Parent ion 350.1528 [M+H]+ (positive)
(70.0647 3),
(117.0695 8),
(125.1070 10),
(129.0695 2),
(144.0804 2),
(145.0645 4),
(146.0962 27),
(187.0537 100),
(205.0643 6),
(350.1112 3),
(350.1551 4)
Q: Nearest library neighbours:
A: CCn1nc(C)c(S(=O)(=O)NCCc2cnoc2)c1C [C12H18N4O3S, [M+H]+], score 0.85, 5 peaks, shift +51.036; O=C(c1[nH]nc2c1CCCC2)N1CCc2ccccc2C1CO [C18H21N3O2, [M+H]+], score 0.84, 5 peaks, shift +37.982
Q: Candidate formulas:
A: C17H23N3O3S (-1.4 ppm), C11H24N7O2PS (+1.6 ppm), C10H17F6N7 (+1.6 ppm), C17H20FN3O4 (+5.0 ppm); 32 CHNOPSFCl formulas within 5 ppm
Q: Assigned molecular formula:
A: C17H23N3O3S
Q: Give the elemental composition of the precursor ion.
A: C17H24N3O3S+
Q: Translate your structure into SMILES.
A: CCn1nc(C)c(S(=O)(=O)NCC2Cc3ccccc3CO2)c1C
Q: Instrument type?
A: Orbitrap ID-X
Q: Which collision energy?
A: NCE 30%
